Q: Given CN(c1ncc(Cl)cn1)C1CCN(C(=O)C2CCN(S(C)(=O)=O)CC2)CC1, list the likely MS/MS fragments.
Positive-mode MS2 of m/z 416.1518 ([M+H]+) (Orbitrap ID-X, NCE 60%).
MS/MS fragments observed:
moz=55.0541; int=0.104; annotation=C4H7+ / moz=56.0494; int=0.135; annotation=C3H6N+ / moz=82.0649; int=0.068; annotation=C5H8N+ / moz=83.0728; int=0.064; annotation=C5H9N+ / moz=84.0806; int=1.000; annotation=C5H10N+ / moz=108.0112; int=0.217; annotation=C2H6NO2S+ / moz=144.0322; int=0.057; annotation=C5H7ClN3+ / moz=162.0583; int=0.754; annotation=C6H12NO2S+
